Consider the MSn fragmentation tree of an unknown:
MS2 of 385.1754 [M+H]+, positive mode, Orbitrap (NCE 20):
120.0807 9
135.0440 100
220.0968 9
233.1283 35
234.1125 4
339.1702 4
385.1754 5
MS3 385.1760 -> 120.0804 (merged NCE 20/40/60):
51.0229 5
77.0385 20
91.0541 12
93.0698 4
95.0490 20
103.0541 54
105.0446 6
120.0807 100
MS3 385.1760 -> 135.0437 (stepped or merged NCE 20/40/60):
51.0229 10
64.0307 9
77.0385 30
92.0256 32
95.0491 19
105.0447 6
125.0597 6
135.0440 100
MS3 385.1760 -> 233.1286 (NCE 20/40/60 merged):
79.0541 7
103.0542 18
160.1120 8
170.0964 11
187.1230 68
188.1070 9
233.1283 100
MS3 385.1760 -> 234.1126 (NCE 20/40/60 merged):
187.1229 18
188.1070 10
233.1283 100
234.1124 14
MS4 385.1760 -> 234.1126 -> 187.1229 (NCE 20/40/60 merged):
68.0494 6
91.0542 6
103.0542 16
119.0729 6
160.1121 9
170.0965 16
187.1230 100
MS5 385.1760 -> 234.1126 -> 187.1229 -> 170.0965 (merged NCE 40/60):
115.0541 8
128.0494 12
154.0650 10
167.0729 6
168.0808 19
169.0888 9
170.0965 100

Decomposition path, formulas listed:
C21H25N2O5+ -(C13H15NO5)-> C8H10N+
C21H25N2O5+ -(C13H18N2O3)-> C8H7O2+
C21H25N2O5+ -(C8H8O3)-> C13H17N2O2+
C21H25N2O5+ -(C8H9NO2)-> C13H16NO3+
Formula	C21H24N2O5
Smiles	COc1ccc(C(=O)NCCCC(=O)NC(Cc2ccccc2)C(=O)O)cc1
